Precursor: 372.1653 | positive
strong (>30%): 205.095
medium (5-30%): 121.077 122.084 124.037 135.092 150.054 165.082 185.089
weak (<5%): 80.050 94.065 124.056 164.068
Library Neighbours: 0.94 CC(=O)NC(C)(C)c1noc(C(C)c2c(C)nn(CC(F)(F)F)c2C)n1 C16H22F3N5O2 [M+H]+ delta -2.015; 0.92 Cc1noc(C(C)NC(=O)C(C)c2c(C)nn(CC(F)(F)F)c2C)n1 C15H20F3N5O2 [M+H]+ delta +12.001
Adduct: [M+H]+
Candidate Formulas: C12H30N5O2PS2 (+0.5 ppm), C16H20F3N5O2 (+3.0 ppm), C10H22F5N5O4 (-3.2 ppm); 69 CHNOPSFCl formulas within 10 ppm
Formula: C16H20F3N5O2
Fragments: 205.095 C9H12F3N2+; 185.089 C9H11F2N2+; 165.082 C9H10FN2+
Groups: amide, pyrazole, trifluoromethyl
Smiles: Cc1nn(CC(F)(F)F)c(C)c1C(C)C(=O)NCc1nc(C2CC2)no1
Instrument: Bruker timsTOF Pro 2
Collision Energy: 60 eV
Ccs: 184.8
